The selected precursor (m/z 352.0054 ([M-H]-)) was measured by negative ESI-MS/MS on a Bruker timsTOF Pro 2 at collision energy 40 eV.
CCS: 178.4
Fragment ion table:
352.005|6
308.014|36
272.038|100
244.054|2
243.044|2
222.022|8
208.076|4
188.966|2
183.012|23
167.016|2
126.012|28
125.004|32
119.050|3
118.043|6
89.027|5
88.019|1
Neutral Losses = CO2 (carbon dioxide) to 308.014
Formula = C15H12ClNO5S
Smiles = O=C(O)c1cc(NS(=O)(=O)c2ccc3c(c2)CCO3)ccc1Cl
Name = 2-chloro-5-(2,3-dihydro-1-benzofuran-5-sulfonamido)benzoic acid
